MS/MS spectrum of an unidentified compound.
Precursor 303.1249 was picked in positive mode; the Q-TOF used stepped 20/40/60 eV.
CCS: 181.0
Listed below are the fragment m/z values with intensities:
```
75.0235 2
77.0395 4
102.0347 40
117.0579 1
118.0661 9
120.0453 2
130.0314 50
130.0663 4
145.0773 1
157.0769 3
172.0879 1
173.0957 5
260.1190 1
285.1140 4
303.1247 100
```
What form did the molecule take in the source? [M+H]+. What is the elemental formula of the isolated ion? C18H15N4O+. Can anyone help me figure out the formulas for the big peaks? 285.1140 C18H13N4+, 130.0314 C8H4NO+, 102.0347 C7H4N+. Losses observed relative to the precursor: H2O (water) to 285.1140. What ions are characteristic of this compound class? 77.0395 = phenyl. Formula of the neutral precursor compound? C18H14N4O. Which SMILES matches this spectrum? Cc1c(NC(=O)c2ccc(C#N)cc2)cnn1-c1ccccc1.
